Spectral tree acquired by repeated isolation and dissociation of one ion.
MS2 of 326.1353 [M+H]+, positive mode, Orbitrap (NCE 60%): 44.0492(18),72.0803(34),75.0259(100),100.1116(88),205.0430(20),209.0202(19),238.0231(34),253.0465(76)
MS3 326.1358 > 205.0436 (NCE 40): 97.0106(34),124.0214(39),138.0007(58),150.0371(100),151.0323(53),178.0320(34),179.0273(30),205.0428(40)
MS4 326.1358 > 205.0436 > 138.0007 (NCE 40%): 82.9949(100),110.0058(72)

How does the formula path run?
C15H24N3OS2+ -(C5H15NS)-> C10H9N2OS+
Formula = C15H23N3OS2
Smiles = CCN(CC)CCOc1nc(SC)nc2sc(C)c(C)c12
